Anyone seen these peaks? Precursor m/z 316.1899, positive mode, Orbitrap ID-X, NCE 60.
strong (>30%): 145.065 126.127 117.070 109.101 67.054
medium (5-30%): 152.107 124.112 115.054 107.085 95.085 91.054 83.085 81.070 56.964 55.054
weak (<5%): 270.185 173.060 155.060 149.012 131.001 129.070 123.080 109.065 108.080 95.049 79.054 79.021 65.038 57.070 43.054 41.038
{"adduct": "[M+H]+", "formula": "C19H25NO3", "name": "Mitiglinide", "smiles": "O=C(O)C(CC(=O)N1CC2CCCCC2C1)Cc1ccccc1"}
